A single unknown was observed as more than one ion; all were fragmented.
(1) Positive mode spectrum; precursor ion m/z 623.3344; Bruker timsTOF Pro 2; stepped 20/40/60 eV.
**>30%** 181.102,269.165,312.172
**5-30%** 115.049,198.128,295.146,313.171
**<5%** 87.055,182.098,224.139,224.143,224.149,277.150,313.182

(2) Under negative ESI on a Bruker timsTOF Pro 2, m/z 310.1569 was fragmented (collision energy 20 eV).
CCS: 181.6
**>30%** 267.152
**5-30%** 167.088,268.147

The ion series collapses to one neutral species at 311.1636 from 623.3344 as [2M+H]+, 311.1642 from 310.1569 as [M-H]-.
formula	C18H21N3O2
fragments	from the [M-H]- precursor, 268.147 C16H18N3O-; 267.152 C17H19N2O-; 167.088 C13H11-
name	2-(carbamoylamino)-N-({3'-methyl-[1,1'-biphenyl]-3-yl}methyl)propanamide
smiles	Cc1cccc(-c2cccc(CNC(=O)C(C)NC(N)=O)c2)c1
